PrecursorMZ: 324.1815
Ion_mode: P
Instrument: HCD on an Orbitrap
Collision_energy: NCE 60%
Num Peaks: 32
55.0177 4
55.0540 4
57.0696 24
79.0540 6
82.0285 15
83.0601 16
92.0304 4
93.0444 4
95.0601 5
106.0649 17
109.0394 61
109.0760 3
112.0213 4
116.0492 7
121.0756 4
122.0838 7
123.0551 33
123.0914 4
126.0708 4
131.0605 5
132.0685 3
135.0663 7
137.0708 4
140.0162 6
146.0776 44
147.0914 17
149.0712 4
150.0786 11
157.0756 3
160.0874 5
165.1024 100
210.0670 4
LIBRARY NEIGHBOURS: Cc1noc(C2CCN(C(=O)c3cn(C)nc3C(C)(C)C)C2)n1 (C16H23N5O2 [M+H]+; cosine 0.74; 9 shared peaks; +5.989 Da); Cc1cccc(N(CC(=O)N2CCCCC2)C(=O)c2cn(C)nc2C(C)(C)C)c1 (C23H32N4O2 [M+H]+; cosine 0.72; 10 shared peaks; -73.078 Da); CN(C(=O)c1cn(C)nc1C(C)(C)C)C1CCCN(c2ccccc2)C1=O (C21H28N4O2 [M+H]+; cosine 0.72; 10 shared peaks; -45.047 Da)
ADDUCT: [M+H]+
CANDIDATE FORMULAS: C18H21N5O (-1.2 ppm), C10H23ClFN9 (-2.1 ppm), C13H21F4N5 (+2.8 ppm), C15H22FN5O2 (-4.7 ppm); 11 CHNOPSFCl formulas within 5 ppm
FORMULA: C18H21N5O
FRAGMENTS: 165.1024 C9H13N2O+; 147.0914 C9H11N2+; 109.0394 C5H5N2O+; 106.0649 C7H8N+; 57.0696 C4H9+
